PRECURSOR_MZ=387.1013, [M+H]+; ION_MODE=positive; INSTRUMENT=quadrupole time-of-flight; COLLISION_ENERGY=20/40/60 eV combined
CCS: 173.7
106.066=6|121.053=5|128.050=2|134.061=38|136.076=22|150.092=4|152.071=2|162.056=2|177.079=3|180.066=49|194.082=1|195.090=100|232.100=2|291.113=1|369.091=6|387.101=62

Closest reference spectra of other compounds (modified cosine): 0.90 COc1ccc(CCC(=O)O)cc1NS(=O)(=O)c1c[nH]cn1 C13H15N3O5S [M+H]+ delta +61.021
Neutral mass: 386.0936
MolecularFormula: C19H18N2O5S
Annotated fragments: 369.091 C19H17N2O4S+, 180.066 C9H10NO3+, 136.076 C8H10NO+, 134.061 C8H8NO+, 106.066 C7H8N+
Tentative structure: COc1ccc(CCC(=O)O)cc1NS(=O)(=O)c1cccc2cccnc12
